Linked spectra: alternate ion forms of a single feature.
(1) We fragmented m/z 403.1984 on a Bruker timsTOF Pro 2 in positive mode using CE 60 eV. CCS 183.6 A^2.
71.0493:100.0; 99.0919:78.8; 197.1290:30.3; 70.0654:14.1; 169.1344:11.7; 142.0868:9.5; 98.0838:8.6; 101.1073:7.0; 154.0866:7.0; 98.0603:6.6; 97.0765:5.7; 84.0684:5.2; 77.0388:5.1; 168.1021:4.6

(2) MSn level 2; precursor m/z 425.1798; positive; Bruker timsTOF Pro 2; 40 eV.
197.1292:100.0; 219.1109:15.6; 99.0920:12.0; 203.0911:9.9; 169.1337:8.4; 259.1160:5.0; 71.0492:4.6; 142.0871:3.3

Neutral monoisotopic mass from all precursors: 402.1911 from 403.1984 as [M+H]+, 402.1906 from 425.1798 as [M+Na]+.
State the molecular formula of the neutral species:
C20H26N4O5
Top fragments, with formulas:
from the [M+H]+ precursor, 197.1290 C10H17N2O2+, 169.1344 C9H17N2O+, 99.0919 C5H11N2+, 71.0493 C4H7O+, 70.0654 C4H8N+
Structure, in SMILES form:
COc1ccc(OCc2noc(CN3CCN(C(=O)C4CCCO4)CC3)n2)cc1
